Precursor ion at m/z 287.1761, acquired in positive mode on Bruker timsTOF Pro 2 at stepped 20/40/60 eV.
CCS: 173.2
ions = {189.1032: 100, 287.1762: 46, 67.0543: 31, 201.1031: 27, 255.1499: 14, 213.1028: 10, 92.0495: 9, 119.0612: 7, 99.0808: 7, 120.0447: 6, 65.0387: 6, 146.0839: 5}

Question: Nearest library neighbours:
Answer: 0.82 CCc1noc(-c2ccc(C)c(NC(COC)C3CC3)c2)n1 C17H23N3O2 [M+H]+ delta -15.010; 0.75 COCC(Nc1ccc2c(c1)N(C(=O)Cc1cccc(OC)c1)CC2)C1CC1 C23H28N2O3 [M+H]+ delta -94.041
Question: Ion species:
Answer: [M+H]+
Question: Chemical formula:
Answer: C17H22N2O2
Question: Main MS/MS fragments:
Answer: 255.1499 C16H19N2O+; 213.1028 C13H13N2O+; 201.1031 C12H13N2O+; 189.1032 C11H13N2O+; 67.0543 C5H7+
Question: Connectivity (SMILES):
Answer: COCC(Nc1cccc(-c2nc(C)c(C)o2)c1)C1CC1
